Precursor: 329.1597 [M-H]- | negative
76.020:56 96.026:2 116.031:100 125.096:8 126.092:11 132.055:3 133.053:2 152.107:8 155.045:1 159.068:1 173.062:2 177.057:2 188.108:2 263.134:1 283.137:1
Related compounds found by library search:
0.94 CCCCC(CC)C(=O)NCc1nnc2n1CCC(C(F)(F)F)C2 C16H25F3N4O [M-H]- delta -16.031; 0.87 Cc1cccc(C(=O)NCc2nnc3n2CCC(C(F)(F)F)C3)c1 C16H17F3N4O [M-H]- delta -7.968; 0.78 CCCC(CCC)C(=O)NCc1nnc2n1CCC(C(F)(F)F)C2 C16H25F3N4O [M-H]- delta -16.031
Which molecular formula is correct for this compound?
C15H21F3N4O
What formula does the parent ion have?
C15H20F3N4O-
Substructures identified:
amide, trifluoromethyl
Compound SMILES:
O=C(NCc1nnc2n1CCC(C(F)(F)F)C2)C1CCCCC1
MS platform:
Bruker timsTOF Pro 2
Collision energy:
60 eV
CCS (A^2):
178.4
